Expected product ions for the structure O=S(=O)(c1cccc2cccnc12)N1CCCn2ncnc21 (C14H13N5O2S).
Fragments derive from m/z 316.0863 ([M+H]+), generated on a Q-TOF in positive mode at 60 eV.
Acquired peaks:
```
1) [128.050, 100]
2) [129.058, 80]
3) [123.067, 62]
4) [101.040, 35]
5) [102.044, 19]
6) [170.072, 11]
7) [77.040, 10]
8) [96.057, 5]
9) [75.024, 5]
10) [109.052, 4]
11) [116.050, 3]
12) [148.023, 3]
13) [169.064, 3]
14) [82.041, 3]
15) [84.057, 2]
16) [97.064, 2]
17) [155.061, 2]
```
CCS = 161.6
